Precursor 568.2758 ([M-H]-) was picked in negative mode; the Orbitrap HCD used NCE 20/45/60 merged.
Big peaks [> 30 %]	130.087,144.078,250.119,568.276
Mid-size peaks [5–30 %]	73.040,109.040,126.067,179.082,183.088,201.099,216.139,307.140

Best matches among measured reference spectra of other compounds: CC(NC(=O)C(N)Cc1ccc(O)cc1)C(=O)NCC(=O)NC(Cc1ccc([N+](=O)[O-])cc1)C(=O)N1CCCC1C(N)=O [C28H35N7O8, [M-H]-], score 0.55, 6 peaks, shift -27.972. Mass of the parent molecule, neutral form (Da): 569.2849. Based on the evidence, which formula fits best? C29H39N5O7. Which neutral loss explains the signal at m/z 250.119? C17H22N2O4. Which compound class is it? Carboxylic acids and derivatives / Amino acids, peptides, and analogues. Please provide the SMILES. c1cc(CC(N)C(=O)NC(C)C(=O)NCC(=O)NC(Cc2ccccc2)C(=O)NC(CC(C)C)C(=O)O)ccc1O. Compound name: DADLE.
